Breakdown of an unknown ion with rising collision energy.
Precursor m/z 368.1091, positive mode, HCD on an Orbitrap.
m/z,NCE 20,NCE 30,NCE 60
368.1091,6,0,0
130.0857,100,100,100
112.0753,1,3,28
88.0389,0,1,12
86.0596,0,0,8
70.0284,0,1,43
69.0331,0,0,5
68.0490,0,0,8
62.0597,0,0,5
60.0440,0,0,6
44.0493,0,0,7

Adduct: [M+H]+
Molecular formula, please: C16H21N3O3S2
What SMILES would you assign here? O=C(CCCSc1nc2sc3c(c2c(=O)[nH]1)CCCC3)NCCO
